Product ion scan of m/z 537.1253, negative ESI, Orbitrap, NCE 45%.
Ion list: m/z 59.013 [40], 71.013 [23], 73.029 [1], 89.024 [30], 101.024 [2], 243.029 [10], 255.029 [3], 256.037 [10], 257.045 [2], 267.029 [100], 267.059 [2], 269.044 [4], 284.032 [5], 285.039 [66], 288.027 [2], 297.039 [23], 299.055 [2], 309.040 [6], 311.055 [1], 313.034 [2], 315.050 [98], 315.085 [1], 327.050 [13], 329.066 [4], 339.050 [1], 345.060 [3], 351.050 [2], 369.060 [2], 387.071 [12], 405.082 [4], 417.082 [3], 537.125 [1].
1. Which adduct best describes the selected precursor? [M-H]-
2. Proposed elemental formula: C24H26O14
3. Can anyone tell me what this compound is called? Sibiricaxanthone B
4. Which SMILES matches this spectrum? O=c1c2cc(O)ccc2oc2cc(O)c(C3OC(CO)C(O)C(O)C3OC3OCC(O)(CO)C3O)c(O)c12
